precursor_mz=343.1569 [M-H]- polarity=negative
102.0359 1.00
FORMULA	C21H20N4O
GROUPS	amide; nitrile; benzene ring; pyrazole
SMILES	Cc1nn(Cc2ccccc2)c(C)c1CNC(=O)c1cccc(C#N)c1
NAME	N-[(1-benzyl-3,5-dimethyl-1H-pyrazol-4-yl)methyl]-3-cyanobenzamide
INSTRUMENT	Bruker timsTOF Pro 2
COLLISION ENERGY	60 eV
CCS	191.4
